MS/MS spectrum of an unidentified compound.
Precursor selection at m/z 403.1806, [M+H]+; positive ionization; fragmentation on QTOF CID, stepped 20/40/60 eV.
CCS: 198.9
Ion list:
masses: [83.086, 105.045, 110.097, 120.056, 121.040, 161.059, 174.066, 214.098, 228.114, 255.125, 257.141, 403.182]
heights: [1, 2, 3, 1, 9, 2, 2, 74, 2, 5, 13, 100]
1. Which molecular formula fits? C20H26N4O3S
2. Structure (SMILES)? O=S(=O)(CC1CCCC1)N1CC2CCCC2(c2nc(-c3cccnc3)no2)C1
